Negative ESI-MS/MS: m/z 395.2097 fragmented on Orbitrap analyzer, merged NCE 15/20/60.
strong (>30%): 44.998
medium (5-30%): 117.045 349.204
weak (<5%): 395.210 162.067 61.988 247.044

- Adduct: [M+HCOO]-
- Write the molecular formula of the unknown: C21H26N4O
- Which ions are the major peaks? 349.204 C21H25N4O-, 117.045 C7H5N2-
- What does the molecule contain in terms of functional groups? amide, primary amine, benzene ring, imidazole
- Best-matching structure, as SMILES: CC(C)(C)C(N)C(=O)NCc1cccc(Cn2cnc3ccccc32)c1
